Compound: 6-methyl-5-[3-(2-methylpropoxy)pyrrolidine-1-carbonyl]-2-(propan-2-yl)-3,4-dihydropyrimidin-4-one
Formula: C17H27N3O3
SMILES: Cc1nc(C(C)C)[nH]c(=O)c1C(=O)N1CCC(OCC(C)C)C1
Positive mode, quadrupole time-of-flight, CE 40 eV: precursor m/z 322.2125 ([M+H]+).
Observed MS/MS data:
**Intense, 30-100%** 179.0822
**Moderate, 5-30%** 70.0654, 110.0240, 111.0921, 144.1390
**Faint, 0-5%** 88.0756
CCS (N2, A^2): 182.5
